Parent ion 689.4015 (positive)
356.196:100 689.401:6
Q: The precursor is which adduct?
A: [2M+Na]+
Q: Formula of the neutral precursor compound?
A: C18H27N3O3
Q: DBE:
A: 7
Q: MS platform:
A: Bruker timsTOF Pro 2
Q: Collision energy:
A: stepped 20/40/60 eV
Q: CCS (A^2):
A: 266.1
